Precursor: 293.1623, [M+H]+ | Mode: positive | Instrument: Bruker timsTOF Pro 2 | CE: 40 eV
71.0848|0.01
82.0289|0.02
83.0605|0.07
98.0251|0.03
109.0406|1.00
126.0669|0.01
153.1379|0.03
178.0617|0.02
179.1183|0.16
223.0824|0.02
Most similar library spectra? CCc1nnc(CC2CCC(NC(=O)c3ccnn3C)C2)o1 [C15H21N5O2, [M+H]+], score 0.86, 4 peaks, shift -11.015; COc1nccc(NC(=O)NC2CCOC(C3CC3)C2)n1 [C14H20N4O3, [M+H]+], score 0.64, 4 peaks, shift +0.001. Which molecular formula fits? C14H20N4O3. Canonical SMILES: n1(CCC(C)C)ncc(C(=O)NC2CC(=O)NC2=O)c1C.
